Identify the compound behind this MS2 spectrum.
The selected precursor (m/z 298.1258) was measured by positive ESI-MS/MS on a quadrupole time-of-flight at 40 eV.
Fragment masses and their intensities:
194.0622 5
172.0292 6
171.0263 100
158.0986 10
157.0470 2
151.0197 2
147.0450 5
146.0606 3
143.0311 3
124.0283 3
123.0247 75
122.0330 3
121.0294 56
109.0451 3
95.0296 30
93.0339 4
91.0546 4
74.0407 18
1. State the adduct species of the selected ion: [M+H]+
2. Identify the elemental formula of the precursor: C15H18F2NO3+
3. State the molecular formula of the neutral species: C15H17F2NO3
4. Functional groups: amide; benzene ring; morpholine
5. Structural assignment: O=C(c1ccccc1OC(F)F)N1CCOC2(CCC2)C1
